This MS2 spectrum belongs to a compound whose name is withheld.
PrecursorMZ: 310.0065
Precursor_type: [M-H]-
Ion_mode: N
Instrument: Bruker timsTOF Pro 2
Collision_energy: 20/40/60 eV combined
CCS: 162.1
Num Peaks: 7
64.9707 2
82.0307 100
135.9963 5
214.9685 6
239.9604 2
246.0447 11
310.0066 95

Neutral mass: 311.0131. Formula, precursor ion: C12H9ClN3O3S-. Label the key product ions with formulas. 214.9685 C7H4ClN2O2S-; 135.9963 C7H3ClN-; 82.0307 C4H4NO-. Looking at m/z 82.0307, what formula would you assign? C4H4NO-. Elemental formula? C12H10ClN3O3S. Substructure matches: nitrile; sulfonamide; benzene ring; aryl chloride. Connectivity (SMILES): O=S(=O)(NCc1ncc(C)o1)c1cccc(Cl)c1C#N. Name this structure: 3-chloro-2-cyano-N-[(5-methyl-1,3-oxazol-2-yl)methyl]benzene-1-sulfonamide.
